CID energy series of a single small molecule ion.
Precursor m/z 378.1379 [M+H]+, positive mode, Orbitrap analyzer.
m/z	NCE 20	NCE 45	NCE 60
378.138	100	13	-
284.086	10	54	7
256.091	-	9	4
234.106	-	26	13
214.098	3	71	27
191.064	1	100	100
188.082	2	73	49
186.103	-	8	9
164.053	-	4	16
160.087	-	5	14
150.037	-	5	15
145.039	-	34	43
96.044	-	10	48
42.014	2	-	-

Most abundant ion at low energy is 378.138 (C20H20N5OS+); at high energy it is 191.064 (C10H11N2S+).
Fragment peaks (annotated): 234.106 C12H16N3S+, 214.098 C12H12N3O+, 191.064 C10H11N2S+, 188.082 C10H10N3O+, 160.087 C9H10N3+, 150.037 C8H8NS+, 145.039 C8H5N2O+. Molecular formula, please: C20H19N5OS. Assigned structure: Cc1cccc2sc(N3CCN(c4cc(=O)n5ccccc5n4)CC3)nc12. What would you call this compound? 2-[4-(4-methyl-1,3-benzothiazol-2-yl)piperazin-1-yl]-4H-pyrido[1,2-a]pyrimidin-4-one.
